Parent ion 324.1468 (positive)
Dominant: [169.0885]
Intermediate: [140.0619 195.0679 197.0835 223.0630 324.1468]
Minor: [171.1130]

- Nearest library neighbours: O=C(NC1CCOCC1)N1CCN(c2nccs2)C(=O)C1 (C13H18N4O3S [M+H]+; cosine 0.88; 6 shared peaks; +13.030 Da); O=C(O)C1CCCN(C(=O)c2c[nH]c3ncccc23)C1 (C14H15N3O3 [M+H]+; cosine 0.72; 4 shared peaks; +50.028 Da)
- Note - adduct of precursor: [M+H]+
- what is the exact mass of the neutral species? 323.1394
- Which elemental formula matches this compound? C14H18FN5O3
- Key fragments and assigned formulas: 197.0835 C8H10FN4O+; 169.0885 C7H10FN4+; 140.0619 C6H7FN3+
- The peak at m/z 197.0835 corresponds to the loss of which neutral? C6H9NO2
- Candidate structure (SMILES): O=C(NC1CCOCC1)N1CCN(c2ncc(F)cn2)C(=O)C1
- Which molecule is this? 4-(5-Fluoropyrimidin-2-yl)-N-(oxan-4-yl)-3-oxopiperazine-1-carboxamide
- MS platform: Orbitrap ID-X
- Which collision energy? NCE 20%
